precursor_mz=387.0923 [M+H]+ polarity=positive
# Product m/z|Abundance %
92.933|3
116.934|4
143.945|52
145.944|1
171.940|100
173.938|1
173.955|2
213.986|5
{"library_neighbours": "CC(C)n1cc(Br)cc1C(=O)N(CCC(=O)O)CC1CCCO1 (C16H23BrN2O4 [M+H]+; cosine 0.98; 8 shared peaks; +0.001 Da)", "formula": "C16H23BrN2O4", "precursor_ion": "C16H24BrN2O4+", "fragments": "213.986 C8H9BrNO+; 171.940 C5H3BrNO+; 143.945 C4H3BrN+", "rdbe": "6", "groups": "carboxylic acid, amide, aryl bromide", "smiles": "CC(C)n1cc(Br)cc1C(=O)N(CCC(=O)O)C1CCOCC1", "instrument": "Bruker timsTOF Pro 2", "collision_energy": "60 eV", "ccs": "181.2"}
